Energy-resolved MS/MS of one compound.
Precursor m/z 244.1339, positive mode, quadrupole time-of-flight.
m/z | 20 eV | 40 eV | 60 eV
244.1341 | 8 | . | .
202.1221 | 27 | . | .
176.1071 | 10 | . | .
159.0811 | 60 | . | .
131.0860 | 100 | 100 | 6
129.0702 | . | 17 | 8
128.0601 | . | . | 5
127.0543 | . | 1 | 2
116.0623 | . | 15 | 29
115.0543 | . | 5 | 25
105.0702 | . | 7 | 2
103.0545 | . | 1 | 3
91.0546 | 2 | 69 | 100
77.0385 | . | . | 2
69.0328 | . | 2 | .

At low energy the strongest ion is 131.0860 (C10H11+), but at high energy 91.0546 (C7H7+) outgrows it.
Adduct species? [M+H-CH3OH]+
Annotate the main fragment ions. 202.1221 C13H16NO+, 176.1071 C11H14NO+, 159.0811 C11H11O+, 131.0860 C10H11+, 129.0702 C10H9+, 116.0623 C9H8+, 115.0543 C9H7+, 91.0546 C7H7+
Top-ranked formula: C16H21NO3
Which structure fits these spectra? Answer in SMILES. C1CC1(C(=O)NC(C)CC(=O)OC)c1ccccc1C
